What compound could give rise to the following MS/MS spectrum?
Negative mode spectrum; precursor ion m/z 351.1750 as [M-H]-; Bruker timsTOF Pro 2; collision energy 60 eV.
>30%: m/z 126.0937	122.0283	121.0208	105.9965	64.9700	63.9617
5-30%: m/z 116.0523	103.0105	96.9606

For [M-H]- the neutral molecule weighs 351.1750 + 1.0073 = 352.1823.
45 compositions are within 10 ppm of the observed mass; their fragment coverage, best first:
C18H28N2O3S +0.6 ppm, 98%
C12H29N6O2PS +3.5 ppm, 91%
C15H29FN2O4S -2.6 ppm, 85%
In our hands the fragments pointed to C18H28N2O3S: +0.6 ppm, RDBE 6.
Identify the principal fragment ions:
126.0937 C7H12NO-, loss of C11H15NO2S
122.0283 C3H8NO2S-, loss of C15H19NO
121.0208 C3H7NO2S-, loss of C15H20NO
105.9965 C2H4NO2S-, loss of C16H23NO
103.0105 C3H5NOS-, loss of C15H22NO2
64.9700 HO2S-, loss of C18H26N2O
63.9617 O2S-, loss of C18H27N2O
Rough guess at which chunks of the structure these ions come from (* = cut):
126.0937 *NC(=O)C1CCCCC1
122.0283 *S(=O)(=O)NC(C)C
121.0208 *S(=O)(=O)NC(C)C
Correct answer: CC(C)NS(=O)(=O)Cc1ccccc1CNC(=O)C1CCCCC1 with formula C18H28N2O3S
